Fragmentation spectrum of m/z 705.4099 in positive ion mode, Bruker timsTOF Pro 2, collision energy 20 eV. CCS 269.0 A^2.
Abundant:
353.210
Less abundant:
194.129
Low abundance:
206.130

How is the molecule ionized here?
[2M+H]+
MolecularFormula:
C19H24N6O
Label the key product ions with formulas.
353.210 C19H25N6O+; 206.130 C11H16N3O+; 194.129 C10H16N3O+
Inferred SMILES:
N#Cc1c(C)cc(C)nc1NCC1CCC(=O)N(C)C1c1cnn(C)c1
